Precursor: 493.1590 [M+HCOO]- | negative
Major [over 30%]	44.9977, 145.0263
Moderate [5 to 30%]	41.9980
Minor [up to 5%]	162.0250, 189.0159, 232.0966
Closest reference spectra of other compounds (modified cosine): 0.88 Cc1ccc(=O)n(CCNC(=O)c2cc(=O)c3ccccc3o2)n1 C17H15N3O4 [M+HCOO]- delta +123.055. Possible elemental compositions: C23H23F3N2O4 (-0.4 ppm), C14H25F4N6O4P (-0.7 ppm), C15H34Cl2N6OS2 (-1.0 ppm), C18H27ClF2N6OS (-3.5 ppm), C15H30F2N4O5S2 (-4.0 ppm); 126 CHNOPSFCl formulas within 5 ppm. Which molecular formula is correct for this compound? C23H23F3N2O4. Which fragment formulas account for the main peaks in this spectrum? 44.9977 CHO2-, 41.9980 CNO-. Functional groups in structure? amide, benzene ring, piperidine, trifluoromethyl. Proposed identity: N-[(2H-1,3-BENZODIOXOL-5-YL)METHYL]-4-METHYL-1-[2-(TRIFLUOROMETHYL)BENZOYL]PIPERIDINE-4-CARBOXAMIDE. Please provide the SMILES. CC1(C(=O)NCc2ccc3c(c2)OCO3)CCN(C(=O)c2ccccc2C(F)(F)F)CC1. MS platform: Orbitrap ID-X. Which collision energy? NCE 60.
